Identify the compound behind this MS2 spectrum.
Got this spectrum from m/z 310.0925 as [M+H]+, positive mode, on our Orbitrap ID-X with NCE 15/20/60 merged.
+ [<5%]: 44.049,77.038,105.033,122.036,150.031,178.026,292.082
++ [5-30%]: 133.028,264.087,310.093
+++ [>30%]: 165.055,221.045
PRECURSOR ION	C14H16NO7+
FRAGMENTS	264.087 C13H14NO5+, 221.045 C11H9O5+, 165.055 C9H9O3+
NEUTRAL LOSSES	CH2O2 (formic acid (or H2O + CO)) to 264.087
DIAGNOSTIC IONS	77.038 = phenyl
FORMULA	C14H15NO7
RDBE	8
CLASS	Benzopyrans / 1-benzopyrans
SMILES	c12c(OC)c(O)c(C)cc1oc(NC(C)C(=O)O)c(O)c2=O
